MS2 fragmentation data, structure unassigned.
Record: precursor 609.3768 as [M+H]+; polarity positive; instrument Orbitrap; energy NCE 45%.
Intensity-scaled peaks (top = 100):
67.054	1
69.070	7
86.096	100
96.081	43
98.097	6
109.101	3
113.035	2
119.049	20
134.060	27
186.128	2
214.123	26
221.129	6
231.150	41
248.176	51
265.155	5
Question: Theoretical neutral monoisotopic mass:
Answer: 608.3686
Question: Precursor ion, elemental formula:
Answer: C33H49N6O5+
Question: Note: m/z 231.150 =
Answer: C14H19N2O+
Question: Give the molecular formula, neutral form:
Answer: C33H48N6O5
Question: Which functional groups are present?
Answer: amide, primary amine, benzene ring, piperidine
Question: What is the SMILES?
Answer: CCC(C)C(NC(=O)C(CC1CCCCC1)NC(=O)c1ccno1)C(=O)NCc1cccc(C(=O)N2CCC(CN)CC2)c1
